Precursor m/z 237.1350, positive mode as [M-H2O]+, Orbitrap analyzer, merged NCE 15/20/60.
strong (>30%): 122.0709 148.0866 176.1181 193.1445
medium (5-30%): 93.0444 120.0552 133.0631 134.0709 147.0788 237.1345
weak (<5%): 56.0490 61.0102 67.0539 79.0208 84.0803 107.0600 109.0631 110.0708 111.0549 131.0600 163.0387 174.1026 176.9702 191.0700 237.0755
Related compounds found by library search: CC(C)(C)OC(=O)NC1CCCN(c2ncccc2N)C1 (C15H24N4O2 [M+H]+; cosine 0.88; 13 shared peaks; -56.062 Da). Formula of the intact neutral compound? C13H21NO4. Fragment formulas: 193.1445 C12H19NO+; 163.0387 C9H7O3+. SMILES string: C1(C(=O)O)CC2(CC(NC(=O)OC(C)(C)C)C2)C1.
